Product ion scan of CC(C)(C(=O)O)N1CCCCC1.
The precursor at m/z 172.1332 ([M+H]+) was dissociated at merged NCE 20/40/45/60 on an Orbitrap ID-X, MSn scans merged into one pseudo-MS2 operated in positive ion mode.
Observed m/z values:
41.0385 (3%), 58.0650 (4%), 59.0491 (9%), 69.0698 (8%), 70.0650 (5%), 84.0807 (13%), 86.0965 (28%), 126.1278 (57%), 172.1334 (100%)
